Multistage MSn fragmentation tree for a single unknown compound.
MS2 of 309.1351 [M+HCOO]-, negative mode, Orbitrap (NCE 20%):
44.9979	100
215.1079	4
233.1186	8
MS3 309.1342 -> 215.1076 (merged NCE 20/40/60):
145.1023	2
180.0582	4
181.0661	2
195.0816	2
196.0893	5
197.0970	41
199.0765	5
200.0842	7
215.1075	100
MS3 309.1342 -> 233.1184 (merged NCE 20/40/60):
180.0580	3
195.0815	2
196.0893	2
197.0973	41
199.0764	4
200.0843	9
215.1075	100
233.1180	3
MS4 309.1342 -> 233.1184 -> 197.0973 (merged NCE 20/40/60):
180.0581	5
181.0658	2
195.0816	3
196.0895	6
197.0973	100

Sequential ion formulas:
C16H21O6- -(C2H6O4)-> C14H15O2-
C16H21O6- -(C2H4O3)-> C14H17O3- -(H4O2)-> C14H13O-
Formula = C15H20O4
Class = Lipids and lipid-like molecules / Prenol lipids
Np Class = Terpenoids; Sesquiterpenoids
Smiles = CC1=C2C(=CC(C)(CO)C2O)C(=O)C(C)(O)C12CC2
Name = (3S,6S,7R)-illudin S
Reported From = Omphalotus illudens, Omphalotus olearius, Omphalotus guepiniformis, Omphalotus olivascens
